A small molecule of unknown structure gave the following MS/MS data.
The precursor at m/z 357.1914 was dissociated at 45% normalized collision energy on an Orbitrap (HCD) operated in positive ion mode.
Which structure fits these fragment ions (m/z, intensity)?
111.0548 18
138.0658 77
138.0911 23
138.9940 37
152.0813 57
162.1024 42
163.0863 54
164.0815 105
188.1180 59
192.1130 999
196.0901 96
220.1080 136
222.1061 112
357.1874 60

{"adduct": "[M+H]+", "neutral_mass": "356.1848", "precursor_ion": "C19H25N4O3+", "fragments": "220.1080 C11H14N3O2+, 192.1130 C10H14N3O+, 164.0815 C8H10N3O+, 152.0813 C7H10N3O+, 138.0658 C6H8N3O+", "formula": "C19H24N4O3", "rdbe": "10", "groups": "amide; methoxy; benzene ring; piperidine", "smiles": "COc1ccc(C)cc1NC(=O)C1CCCN(c2ccc(=O)n(C)n2)C1"}
